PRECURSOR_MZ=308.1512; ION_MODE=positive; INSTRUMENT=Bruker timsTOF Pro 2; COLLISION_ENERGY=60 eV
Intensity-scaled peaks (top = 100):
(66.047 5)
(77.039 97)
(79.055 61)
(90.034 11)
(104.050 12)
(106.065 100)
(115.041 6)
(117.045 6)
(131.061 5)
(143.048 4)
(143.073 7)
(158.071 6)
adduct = [M+H]+
formula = C17H17N5O
fragments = 158.071 C9H8N3+, 117.045 C7H5N2+, 115.041 C8H5N+, 106.065 C7H8N+, 104.050 C7H6N+, 90.034 C6H4N+, 79.055 C6H7+, 77.039 C6H5+
rdbe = 12
smiles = n1c(-c2cccc(NC(=O)c3cc(CC)ccn3)c2)ncn1C
